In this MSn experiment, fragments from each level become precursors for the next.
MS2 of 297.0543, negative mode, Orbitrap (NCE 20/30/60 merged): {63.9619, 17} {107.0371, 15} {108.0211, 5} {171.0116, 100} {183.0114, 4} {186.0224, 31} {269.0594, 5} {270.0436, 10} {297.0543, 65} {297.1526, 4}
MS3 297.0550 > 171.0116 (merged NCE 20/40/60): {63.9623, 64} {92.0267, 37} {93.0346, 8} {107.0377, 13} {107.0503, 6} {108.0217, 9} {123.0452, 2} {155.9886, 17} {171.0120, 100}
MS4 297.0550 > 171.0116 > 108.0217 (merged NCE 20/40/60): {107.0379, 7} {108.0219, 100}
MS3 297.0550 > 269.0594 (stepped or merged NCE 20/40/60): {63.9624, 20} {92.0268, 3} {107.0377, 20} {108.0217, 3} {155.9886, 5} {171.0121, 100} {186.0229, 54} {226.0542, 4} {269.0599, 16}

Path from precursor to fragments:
C12H13N2O5S- -(C5H6N2O2)-> C7H7O3S-
C12H13N2O5S- -(CO)-> C11H13N2O4S-
What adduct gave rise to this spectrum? [M-H]-. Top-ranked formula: C12H14N2O5S. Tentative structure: c1(OC)ccc(S(=O)(=O)NC2CCC(=O)NC2=O)cc1.
